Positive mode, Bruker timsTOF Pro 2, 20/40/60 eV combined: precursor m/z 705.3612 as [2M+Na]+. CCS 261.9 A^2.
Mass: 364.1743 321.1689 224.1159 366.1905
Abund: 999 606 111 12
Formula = C18H23N5O2
Name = (2S)-N2-[1-(3,5-dimethylphenyl)-5-methyl-1H-pyrazol-3-yl]pyrrolidine-1,2-dicarboxamide
Smiles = Cc1cc(C)cc(-n2nc(NC(=O)C3CCCN3C(N)=O)cc2C)c1
